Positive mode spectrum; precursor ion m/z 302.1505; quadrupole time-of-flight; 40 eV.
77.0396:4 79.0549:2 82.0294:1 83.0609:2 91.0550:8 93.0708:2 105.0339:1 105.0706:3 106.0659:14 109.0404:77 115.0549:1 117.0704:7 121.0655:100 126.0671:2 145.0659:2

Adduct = [M+H]+
Neutral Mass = 301.1426
Candidate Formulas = C11H22F3N3OS (-1.1 ppm), C16H19N3O3 (+1.9 ppm), C11H25FNO5P (-7.4 ppm); 30 CHNOPSFCl formulas within 10 ppm
Formula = C16H19N3O3
Precursor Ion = C16H20N3O3+
Smiles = COC(=O)C(C)C(NC(=O)c1cn[nH]c1C)c1ccccc1
